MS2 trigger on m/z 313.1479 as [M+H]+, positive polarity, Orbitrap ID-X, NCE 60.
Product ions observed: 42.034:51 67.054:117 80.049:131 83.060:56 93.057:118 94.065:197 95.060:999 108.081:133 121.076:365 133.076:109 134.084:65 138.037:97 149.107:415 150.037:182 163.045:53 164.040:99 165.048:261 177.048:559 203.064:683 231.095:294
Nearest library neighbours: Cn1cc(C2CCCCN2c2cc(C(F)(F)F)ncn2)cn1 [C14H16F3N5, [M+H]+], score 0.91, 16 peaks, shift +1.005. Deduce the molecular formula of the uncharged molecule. C17H20N4S. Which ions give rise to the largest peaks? 231.095 C13H15N2S+, 203.064 C11H11N2S+, 177.048 C9H9N2S+, 165.048 C8H9N2S+, 149.107 C9H13N2+, 121.076 C7H9N2+, 95.060 C5H7N2+, 94.065 C6H8N+. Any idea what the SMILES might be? Cc1cccc2sc(N3CCCCC3c3cnn(C)c3)nc12.
